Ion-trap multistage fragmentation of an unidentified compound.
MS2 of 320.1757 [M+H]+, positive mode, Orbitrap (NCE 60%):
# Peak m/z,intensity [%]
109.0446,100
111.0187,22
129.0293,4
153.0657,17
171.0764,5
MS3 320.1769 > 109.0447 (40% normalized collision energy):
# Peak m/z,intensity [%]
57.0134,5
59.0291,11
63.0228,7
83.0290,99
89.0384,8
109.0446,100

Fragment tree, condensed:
C17H23FN3O2+ -(C10H17N3O2)-> C7H6F+
Molecular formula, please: C17H22FN3O2
Translate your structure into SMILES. CCCOc1nn(CCC)cc1C(=O)NCc1ccc(F)cc1
